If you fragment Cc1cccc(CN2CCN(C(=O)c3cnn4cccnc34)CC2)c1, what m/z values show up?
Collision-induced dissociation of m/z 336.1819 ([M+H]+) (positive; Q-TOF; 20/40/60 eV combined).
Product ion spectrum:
-----
146.036 [100] C7H4N3O+
336.182 [22] C19H22N5O+
118.041 [10] C6H4N3+
105.071 [10] C8H9+
113.072 [4] C5H9N2O+
91.030 [3] C5H3N2+
189.078 [2] C9H9N4O+
-----
